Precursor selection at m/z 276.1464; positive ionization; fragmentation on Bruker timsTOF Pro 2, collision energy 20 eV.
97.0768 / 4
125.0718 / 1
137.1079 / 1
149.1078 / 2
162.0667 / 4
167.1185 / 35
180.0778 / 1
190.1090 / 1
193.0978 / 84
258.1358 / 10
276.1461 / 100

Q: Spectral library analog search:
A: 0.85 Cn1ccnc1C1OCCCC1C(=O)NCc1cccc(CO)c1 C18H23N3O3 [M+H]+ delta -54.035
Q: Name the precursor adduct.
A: [M+H]+
Q: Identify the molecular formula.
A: C13H17N5O2
Q: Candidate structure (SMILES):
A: c1n[nH]cc1NC(=O)C1CCOC1c1nccn1CC
